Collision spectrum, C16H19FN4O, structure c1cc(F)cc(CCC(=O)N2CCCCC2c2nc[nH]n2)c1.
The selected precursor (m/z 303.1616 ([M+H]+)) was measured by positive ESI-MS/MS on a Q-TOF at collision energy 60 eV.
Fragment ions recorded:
{"data": [[70.041, 25, "C2H4N3+"], [77.039, 15], [84.081, 100, "C5H10N+"], [103.055, 53], [108.056, 4, "C5H6N3+"], [109.045, 15, "C7H6F+"], [123.062, 18, "C8H8F+"], [136.087, 8, "C7H10N3+"]]}
